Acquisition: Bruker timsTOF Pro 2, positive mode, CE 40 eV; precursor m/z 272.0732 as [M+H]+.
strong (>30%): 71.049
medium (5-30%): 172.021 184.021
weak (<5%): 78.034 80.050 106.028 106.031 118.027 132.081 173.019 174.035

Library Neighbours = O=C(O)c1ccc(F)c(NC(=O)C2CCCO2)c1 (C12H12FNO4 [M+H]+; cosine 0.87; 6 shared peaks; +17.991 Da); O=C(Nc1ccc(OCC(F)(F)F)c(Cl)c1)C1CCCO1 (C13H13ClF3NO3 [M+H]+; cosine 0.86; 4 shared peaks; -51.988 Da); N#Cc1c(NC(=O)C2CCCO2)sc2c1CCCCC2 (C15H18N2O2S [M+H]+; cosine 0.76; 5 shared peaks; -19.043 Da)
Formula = C12H11F2NO4
Smiles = O1c2ccc(NC(=O)C3CCCO3)cc2OC1(F)F
